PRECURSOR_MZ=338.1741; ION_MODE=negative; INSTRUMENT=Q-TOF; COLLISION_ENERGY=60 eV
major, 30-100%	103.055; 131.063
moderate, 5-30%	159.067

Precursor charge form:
[M-H]-
Neutral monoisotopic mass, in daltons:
339.1808
Which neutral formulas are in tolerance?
C14H30NO6P (+0.9 ppm), C17H21N7O (+1.8 ppm), C13H27ClFN5O2 (-6.9 ppm), C18H26FNO4 (-9.5 ppm); 34 CHNOPSFCl formulas within 10 ppm
What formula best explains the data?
C17H21N7O
Fragment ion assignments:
159.067 C8H7N4-
Candidate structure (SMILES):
Cc1ccc(-c2nnn(C(C)C(=O)Nc3c(C)nn(C)c3C)n2)cc1
Identify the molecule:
2-[5-(4-methylphenyl)-2H-1,2,3,4-tetrazol-2-yl]-N-(1,3,5-trimethyl-1H-pyrazol-4-yl)propanamide
